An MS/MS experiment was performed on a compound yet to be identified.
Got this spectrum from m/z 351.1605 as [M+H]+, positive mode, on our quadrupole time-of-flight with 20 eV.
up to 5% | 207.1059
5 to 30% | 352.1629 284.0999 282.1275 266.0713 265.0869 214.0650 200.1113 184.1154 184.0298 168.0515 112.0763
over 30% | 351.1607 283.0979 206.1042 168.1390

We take [M+H]+, so the intact neutral weighs 351.1605 - 1.0073 = 350.1532 Da.
Note: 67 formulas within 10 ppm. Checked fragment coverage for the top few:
C13H16F2N10 +1.4 ppm, 90%
C15H22N6O2S +2.1 ppm, 92%
C13H24FN4O4P +3.7 ppm, 92%
C14H26N2O6S +5.9 ppm, 92%
Candidates C15H22N6O2S and C14H26N2O6S share identical fragment coverage; final call C15H22N6O2S (+2.1 ppm, RDBE 8).
Diagnostic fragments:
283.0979 C10H15N6O2S+, loss of C5H8
282.1275 C13H20N3O2S+, loss of C2H3N3
266.0713 C10H12N5O2S+, loss of C5H11N
168.1390 C10H18NO+, loss of C5H5N5OS
112.0763 C6H10NO+, loss of C9H13N5OS
Cleavage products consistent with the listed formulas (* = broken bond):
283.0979 *NC(=O)C(Sc1nnc(Cn2cncn2)o1)C(C)C
282.1275 *Cc1nnc(SC(C(=O)NC2CCCC2)C(C)C)o1
266.0713 *C(=O)C(Sc1nnc(Cn2cncn2)o1)C(C)C
168.1390 *C(C(=O)NC1CCCC1)C(C)C
We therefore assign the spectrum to CC(C)C(Sc1nnc(Cn2cncn2)o1)C(=O)NC1CCCC1, a compound of formula C15H22N6O2S.
